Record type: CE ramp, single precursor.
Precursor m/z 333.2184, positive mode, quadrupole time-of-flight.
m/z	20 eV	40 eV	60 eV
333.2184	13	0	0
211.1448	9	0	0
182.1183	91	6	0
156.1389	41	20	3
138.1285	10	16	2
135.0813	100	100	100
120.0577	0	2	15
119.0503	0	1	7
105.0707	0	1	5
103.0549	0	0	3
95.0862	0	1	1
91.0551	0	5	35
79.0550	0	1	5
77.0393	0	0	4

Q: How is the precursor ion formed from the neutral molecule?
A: [M+H]+
Q: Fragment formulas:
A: 182.1183 C10H16NO2+, 156.1389 C9H18NO+, 138.1285 C9H16N+, 135.0813 C9H11O+, 120.0577 C8H8O+, 91.0551 C7H7+
Q: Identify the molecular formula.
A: C19H28N2O3
Q: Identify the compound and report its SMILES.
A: COc1ccc(CNC(=O)N2CCC(C3CCCO3)CC2)cc1C
Q: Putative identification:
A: N-[(4-methoxy-3-methylphenyl)methyl]-4-(oxolan-2-yl)piperidine-1-carboxamide
